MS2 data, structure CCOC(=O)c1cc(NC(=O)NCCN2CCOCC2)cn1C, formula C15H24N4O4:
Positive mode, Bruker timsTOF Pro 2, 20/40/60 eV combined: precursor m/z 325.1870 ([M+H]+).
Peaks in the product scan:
95.060;13,114.092;61,122.048;10,123.056;43,131.118;57,139.051;20,149.035;29,157.098;49,166.098;16,192.077;27,195.077;20,210.088;34,238.119;95,325.188;100
